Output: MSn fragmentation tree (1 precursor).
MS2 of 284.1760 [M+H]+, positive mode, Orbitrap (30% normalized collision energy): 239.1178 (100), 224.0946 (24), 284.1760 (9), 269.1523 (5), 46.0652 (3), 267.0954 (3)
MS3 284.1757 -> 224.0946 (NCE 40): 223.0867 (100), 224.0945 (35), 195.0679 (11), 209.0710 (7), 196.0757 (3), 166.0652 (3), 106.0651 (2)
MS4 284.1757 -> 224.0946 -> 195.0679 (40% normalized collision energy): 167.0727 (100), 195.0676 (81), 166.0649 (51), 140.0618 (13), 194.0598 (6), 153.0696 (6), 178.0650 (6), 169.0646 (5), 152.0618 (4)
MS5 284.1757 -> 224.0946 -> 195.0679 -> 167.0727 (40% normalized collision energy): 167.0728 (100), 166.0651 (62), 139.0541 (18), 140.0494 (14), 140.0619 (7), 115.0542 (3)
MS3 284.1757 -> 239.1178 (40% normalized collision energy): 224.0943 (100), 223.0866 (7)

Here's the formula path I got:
C17H22N3O+ -(C3H10N)-> C14H12N2O+ -(CH3N)-> C13H9NO+ -(CO)-> C12H9N+
C17H22N3O+ -(C2H7N)-> C15H15N2O+
Predicted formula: C17H21N3O. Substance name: Atglistatin. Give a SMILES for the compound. CN(C)C(=O)Nc1cccc(-c2ccc(N(C)C)cc2)c1.
